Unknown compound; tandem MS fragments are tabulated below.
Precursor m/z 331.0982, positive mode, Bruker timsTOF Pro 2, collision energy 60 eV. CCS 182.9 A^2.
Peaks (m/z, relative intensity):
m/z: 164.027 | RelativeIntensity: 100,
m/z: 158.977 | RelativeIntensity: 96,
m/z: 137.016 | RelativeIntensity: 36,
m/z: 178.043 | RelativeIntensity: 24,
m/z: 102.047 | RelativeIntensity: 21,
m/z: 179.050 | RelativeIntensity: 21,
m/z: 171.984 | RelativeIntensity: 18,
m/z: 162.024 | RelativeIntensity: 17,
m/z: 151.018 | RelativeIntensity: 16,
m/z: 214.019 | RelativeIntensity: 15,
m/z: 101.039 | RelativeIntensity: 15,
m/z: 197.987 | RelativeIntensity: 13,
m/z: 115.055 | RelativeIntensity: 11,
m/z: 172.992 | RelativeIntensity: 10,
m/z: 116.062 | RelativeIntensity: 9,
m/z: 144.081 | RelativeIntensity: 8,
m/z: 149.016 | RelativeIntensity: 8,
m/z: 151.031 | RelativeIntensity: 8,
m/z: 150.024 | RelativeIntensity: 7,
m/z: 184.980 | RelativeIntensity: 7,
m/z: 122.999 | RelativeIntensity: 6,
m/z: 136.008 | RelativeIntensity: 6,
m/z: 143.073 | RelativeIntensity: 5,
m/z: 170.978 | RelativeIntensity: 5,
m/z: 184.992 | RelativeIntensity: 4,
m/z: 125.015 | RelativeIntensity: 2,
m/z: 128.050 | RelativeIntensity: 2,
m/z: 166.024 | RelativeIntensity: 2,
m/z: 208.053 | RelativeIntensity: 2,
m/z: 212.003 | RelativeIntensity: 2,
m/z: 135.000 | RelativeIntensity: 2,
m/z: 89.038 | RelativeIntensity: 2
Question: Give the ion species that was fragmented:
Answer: [M+H]+
Question: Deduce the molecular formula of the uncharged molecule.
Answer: C15H20Cl2N2O2
Question: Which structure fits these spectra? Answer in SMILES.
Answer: C(=O)(CCN1CCOC(c2ccc(Cl)c(Cl)c2)C1)NCC
